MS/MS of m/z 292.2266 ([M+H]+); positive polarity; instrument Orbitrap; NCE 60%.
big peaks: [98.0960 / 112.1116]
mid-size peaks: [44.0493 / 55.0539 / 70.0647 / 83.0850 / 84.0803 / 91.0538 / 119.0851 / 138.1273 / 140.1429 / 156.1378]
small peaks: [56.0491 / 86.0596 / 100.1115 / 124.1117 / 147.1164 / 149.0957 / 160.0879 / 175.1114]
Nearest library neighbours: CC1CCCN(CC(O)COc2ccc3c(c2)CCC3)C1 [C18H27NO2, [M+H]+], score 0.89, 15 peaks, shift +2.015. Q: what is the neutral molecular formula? C18H29NO2. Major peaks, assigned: 156.1378 C9H18NO+; 138.1273 C9H16N+; 119.0851 C9H11+; 112.1116 C7H14N+; 98.0960 C6H12N+; 83.0850 C6H11+; 55.0539 C4H7+; 44.0493 C2H6N+. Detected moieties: alcohol; tertiary amine; benzene ring; piperidine. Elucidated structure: Cc1cc(C)c(C)c(OCC(O)CN2CCCCC2C)c1. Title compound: 3-(2-Methyl-1-piperidyl)-1-(2,3,5-trimethylphenoxy)-2-propanol.
